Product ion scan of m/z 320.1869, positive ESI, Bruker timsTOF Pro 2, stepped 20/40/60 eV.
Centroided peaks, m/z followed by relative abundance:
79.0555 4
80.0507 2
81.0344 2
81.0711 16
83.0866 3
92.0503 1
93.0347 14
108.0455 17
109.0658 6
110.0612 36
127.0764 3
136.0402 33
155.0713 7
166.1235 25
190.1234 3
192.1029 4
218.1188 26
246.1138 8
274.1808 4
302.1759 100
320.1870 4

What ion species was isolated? [M+H]+. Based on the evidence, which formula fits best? C18H25NO4. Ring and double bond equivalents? 7. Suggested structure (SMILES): CCC(C)Oc1cccc(NC(=O)C2CCCCC2C(=O)O)c1.
